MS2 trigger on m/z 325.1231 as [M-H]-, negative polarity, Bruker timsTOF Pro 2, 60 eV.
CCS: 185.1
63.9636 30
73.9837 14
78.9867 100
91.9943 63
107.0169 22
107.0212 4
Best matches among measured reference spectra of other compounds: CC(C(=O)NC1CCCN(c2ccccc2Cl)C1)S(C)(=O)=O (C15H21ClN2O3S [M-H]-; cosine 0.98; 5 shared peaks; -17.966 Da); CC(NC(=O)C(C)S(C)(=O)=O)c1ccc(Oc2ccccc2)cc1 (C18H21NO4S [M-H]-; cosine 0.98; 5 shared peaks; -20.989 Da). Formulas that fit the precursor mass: C15H19F5O2 (-0.4 ppm), C15H22N2O4S (+1.1 ppm), C17H20F2O4 (-7.9 ppm); 53 CHNOPSFCl formulas within 10 ppm. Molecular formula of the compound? C15H22N2O4S. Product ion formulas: 107.0169 C3H7O2S-; 91.9943 C2H4O2S-; 78.9867 CH3O2S-; 73.9837 C2H2OS-; 63.9636 O2S-. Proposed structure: CC(C(=O)NCc1ccnc(OC2CCCC2)c1)S(C)(=O)=O.
